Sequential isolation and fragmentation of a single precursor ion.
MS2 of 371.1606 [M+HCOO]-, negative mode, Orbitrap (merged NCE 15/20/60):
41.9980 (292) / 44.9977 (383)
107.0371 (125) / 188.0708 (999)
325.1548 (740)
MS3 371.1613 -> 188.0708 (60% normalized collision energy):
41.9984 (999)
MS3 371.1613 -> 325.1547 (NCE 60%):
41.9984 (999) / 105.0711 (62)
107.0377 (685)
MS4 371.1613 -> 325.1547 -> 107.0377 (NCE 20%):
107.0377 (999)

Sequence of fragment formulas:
C20H23N2O5- -(C9H13NO3)-> C11H10NO2-
C20H23N2O5- -(CH2O2)-> C19H21N2O3- -(C13H16NO2)-> C6H5NO-
{"formula": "C19H22N2O3", "smiles": "CCOc1ccc(NC(=O)NCC2(O)Cc3ccccc3C2)cc1"}
